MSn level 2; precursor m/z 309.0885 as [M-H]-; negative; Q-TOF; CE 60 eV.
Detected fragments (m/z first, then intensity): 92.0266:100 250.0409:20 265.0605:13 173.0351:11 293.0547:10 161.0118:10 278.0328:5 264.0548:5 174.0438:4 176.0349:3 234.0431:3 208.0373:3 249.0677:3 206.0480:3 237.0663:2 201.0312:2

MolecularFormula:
C17H14N2O4
Fragment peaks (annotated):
293.0547 C16H9N2O4-; 278.0328 C15H6N2O4-; 265.0605 C15H9N2O3-; 173.0351 C9H5N2O2-; 92.0266 C6H4O-
Enter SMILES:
COc1cccc(C(=O)Nc2ccc3c(c2)C(=O)N(C)C3=O)c1
Which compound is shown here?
3-methoxy-N-(2-methyl-1,3-dioxo-2,3-dihydro-1H-isoindol-5-yl)benzamide
